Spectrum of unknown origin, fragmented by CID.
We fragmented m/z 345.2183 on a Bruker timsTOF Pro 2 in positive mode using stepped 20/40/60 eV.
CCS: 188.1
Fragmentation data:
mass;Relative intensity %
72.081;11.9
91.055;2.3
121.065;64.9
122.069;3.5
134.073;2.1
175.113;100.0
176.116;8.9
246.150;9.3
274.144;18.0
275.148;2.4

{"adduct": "[M+H]+", "formula": "C20H28N2O3", "smiles": "COc1ccc(C2(C(=O)NC(C)C(=O)N3CCCC3)CCCC2)cc1"}
